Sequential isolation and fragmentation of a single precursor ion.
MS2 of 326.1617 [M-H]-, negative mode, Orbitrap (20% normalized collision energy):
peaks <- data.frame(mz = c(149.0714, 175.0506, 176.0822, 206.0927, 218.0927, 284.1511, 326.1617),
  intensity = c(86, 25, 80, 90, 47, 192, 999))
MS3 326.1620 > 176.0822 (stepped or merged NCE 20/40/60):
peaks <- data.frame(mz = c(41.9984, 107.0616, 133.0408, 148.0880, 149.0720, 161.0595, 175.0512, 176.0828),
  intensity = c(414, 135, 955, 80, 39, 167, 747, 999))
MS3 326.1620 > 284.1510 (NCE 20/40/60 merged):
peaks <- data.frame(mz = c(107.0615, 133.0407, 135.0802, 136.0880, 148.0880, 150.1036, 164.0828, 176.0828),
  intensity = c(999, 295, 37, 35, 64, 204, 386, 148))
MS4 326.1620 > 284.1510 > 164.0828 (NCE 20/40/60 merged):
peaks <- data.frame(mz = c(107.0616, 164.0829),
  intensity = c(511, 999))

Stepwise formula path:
C17H20N5O2- -(C8H10N2O)-> C9H10N3O-
C17H20N5O2- -(C2H2O)-> C15H18N5O- -(C7H8N2)-> C8H10N3O-
formula	C17H21N5O2
name	N-(3-acetamidophenyl)-2-{7-methyl-2H,4H,5H,6H,7H-pyrazolo[4,3-c]pyridin-5-yl}acetamide
smiles	c1(NC(C)=O)cccc(NC(=O)CN2Cc3cn[nH]c3C(C)C2)c1
